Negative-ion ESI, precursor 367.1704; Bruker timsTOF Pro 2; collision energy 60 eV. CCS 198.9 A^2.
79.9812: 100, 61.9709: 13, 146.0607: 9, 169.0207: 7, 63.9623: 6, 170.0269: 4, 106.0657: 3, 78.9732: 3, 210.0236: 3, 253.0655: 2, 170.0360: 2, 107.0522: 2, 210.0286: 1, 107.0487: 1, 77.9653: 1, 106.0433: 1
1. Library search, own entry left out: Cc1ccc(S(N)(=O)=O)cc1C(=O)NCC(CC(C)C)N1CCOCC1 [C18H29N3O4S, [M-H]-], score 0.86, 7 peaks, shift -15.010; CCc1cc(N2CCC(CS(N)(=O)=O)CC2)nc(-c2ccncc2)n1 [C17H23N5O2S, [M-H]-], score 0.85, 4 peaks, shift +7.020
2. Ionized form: [M-H]-
3. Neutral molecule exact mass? 368.1770
4. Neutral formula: C18H28N2O4S
5. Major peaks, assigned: 146.0607 C9H8NO-; 79.9812 H2NO2S-; 61.9709 NOS-
6. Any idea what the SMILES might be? Cc1ccc(C(=O)NCC2CCCOC2C(C)(C)C)cc1S(N)(=O)=O
7. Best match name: N-[(2-tert-butyloxan-3-yl)methyl]-4-methyl-3-sulfamoylbenzamide
